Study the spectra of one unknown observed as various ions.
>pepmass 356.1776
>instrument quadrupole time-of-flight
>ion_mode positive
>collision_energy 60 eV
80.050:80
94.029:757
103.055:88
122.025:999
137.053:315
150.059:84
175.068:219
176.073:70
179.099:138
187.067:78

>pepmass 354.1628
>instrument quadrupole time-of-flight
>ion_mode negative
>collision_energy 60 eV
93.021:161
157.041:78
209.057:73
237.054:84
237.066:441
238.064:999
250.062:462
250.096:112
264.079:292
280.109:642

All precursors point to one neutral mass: 355.1703 from 356.1776 as [M+H]+; 355.1701 from 354.1628 as [M-H]-.
Q: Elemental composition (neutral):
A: C20H22FN3O2
Q: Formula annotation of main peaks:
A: from the [M+H]+ precursor, 179.099 C10H12FN2+; 175.068 C10H8FN2+; 137.053 C7H6FN2+; 122.025 C6H4NO2+; 94.029 C5H4NO+
Q: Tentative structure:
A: O=C(Nc1c(F)cccc1N1CCCC1)c1ccnc(OC2CCC2)c1
Q: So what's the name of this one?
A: 2-cyclobutoxy-N-[2-fluoro-6-(pyrrolidin-1-yl)phenyl]pyridine-4-carboxamide
